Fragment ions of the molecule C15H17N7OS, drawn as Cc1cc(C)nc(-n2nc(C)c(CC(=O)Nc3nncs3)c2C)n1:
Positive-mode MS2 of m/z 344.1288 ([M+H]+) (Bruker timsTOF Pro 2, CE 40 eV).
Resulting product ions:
W [up to 5%] | 107.060 187.123 198.103 200.106
M [5 to 30%] | 174.104 188.119
S [over 30%] | 215.130 243.125
